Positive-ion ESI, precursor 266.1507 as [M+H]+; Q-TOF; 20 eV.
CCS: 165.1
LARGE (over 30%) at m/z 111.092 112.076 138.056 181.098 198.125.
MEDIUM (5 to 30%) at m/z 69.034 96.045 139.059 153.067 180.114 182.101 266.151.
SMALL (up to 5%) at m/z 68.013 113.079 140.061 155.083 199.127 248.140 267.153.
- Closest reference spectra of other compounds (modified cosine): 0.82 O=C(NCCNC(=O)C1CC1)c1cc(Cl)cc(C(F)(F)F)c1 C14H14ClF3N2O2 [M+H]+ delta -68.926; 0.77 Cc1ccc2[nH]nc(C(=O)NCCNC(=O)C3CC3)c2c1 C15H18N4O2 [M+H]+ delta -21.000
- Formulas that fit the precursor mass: C10H20FN3O4 (-1.4 ppm), C13H19N3O3 (+2.9 ppm), C13H22ClF2N (+9.6 ppm), C10H23N3O3S (-9.8 ppm); 11 CHNOPSFCl formulas within 10 ppm
- Molecular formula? C13H19N3O3
- Identify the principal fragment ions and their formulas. 198.125 C9H16N3O2+; 181.098 C9H13N2O2+; 138.056 C7H8NO2+; 112.076 C6H10NO+; 111.092 C6H11N2+
- For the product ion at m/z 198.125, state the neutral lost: C4H4O
- Determine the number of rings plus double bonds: 6
- Functional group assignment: amide
- SMILES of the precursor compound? CCc1noc(C)c1C(=O)NCCNC(=O)C1CC1
- Known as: N-[2-(cyclopropylformamido)ethyl]-3-ethyl-5-methyl-1,2-oxazole-4-carboxamide
